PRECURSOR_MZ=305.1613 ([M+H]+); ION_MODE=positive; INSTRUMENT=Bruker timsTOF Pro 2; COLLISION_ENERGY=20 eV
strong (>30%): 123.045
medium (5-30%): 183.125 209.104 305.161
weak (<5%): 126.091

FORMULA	C15H20N4O3
SMILES	COC1CN(C(=O)c2c(C)coc2C)CC1c1cn(C)nn1
NAME	4-[(3S,4S)-1-(2,4-dimethylfuran-3-carbonyl)-4-methoxypyrrolidin-3-yl]-1-methyl-1H-1,2,3-triazole
